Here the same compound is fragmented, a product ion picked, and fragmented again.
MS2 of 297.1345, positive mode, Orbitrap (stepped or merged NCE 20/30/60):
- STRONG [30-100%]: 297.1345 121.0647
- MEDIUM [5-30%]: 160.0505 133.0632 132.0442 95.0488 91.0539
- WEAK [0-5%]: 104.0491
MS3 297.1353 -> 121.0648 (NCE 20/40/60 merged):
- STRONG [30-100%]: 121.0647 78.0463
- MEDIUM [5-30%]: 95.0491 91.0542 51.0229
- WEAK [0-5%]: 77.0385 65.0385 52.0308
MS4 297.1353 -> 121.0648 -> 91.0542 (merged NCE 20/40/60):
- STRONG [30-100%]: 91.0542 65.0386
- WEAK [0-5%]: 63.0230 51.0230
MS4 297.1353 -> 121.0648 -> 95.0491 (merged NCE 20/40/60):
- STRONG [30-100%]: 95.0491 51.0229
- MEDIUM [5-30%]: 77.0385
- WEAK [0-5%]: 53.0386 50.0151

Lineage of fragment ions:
C16H17N4O2+ -(C8H8N4O)-> C8H9O+ -(CH2O)-> C7H7+
C16H17N4O2+ -(C8H8N4O)-> C8H9O+ -(C2H2)-> C6H7O+
{"adduct": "[M+H]+", "formula": "C16H16N4O2", "name": "N-[(4-METHOXYPHENYL)METHYL]-1-METHYL-1H-1,2,3-BENZOTRIAZOLE-5-CARBOXAMIDE", "smiles": "COc1ccc(CNC(=O)c2ccc3c(c2)nnn3C)cc1"}
